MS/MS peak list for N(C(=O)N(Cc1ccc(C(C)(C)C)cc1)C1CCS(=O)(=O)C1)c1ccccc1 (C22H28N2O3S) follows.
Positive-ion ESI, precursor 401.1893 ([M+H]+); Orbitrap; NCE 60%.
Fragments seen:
strong (>30%): 147.1165 [C11H15+] 132.0931 [C10H12+] 119.0853 [C9H11+]
medium (5-30%): 117.0696 [C9H9+] 105.0696
weak (<5%): 107.0853 91.0540 [C7H7+] 55.0540 [C4H7+]
